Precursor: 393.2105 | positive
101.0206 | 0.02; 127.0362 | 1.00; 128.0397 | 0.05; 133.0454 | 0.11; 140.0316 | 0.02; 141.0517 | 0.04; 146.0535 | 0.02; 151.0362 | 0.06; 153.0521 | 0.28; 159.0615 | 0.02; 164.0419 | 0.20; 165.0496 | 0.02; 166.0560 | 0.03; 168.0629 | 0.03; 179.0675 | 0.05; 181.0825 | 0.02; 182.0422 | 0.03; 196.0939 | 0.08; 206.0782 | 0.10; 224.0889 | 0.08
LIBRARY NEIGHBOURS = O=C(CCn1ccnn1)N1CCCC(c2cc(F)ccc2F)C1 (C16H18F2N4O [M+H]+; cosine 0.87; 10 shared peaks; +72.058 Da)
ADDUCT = [M+H]+
FORMULA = C20H26F2N4O2
SMILES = CC(NC(=O)N1CCCC(c2ccc(F)c(F)c2)C1)c1nc(C(C)(C)C)no1
NAME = N-[1-(3-tert-butyl-1,2,4-oxadiazol-5-yl)ethyl]-3-(3,4-difluorophenyl)piperidine-1-carboxamide
INSTRUMENT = Bruker timsTOF Pro 2
COLLISION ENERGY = 60 eV
CCS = 194.8
